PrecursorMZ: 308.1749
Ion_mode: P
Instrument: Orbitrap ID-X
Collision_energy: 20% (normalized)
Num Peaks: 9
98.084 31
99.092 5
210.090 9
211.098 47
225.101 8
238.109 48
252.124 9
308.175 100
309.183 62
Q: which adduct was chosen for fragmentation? [M]+
Neutral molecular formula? C17H20N6
Structural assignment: C1CN(C)CCN1c1cc2c(nn1)N1CCN2c2ccccc21
